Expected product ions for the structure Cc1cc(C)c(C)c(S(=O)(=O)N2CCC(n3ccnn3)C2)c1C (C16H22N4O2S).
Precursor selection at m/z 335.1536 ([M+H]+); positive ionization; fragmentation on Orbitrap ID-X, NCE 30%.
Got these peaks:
- <5%: 335.1526 [C16H23N4O2S+], 201.0437 [C6H9N4O2S+], 181.0678 [C10H13OS+], 139.0500, 105.0695, 81.0443 [C4H5N2+]
- 5-30%: 202.1588, 161.1070, 110.0835, 68.0491 [C4H6N+]
- >30%: 151.1114, 133.1008 [C10H13+]
